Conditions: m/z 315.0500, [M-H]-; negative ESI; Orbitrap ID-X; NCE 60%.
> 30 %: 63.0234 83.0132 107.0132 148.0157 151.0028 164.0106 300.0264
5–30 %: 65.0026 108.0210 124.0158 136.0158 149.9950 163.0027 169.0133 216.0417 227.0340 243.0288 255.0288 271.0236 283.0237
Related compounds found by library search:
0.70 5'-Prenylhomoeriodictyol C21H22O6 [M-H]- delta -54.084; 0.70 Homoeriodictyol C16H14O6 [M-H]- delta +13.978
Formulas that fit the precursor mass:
C10H13N4O6P (0.0 ppm), C11H12F4O6 (+0.9 ppm), C17H13FO3S (+1.1 ppm), C9H17FN2O5S2 (+3.1 ppm), C16H12O7 (-3.2 ppm); 42 CHNOPSFCl formulas within 5 ppm
Predicted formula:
C16H12O7
Ion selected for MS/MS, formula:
C16H11O7-
Major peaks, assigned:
300.0264 C15H8O7-, 164.0106 C8H4O4-, 151.0028 C7H3O4-, 107.0132 C6H3O2-, 63.0234 C5H3-
Diagnostic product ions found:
151.0028 = flavonoid A-ring RDA ion (1,3A-)
Class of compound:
Flavonoids
Origin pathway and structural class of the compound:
Shikimates and Phenylpropanoids / Flavonoids
Compound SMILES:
COc1ccc(-c2oc3cc(O)cc(O)c3c(=O)c2O)cc1O
Any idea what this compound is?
Tamarixetin
Which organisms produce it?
Ginkgo biloba, Chromolaena odorata and 9 more
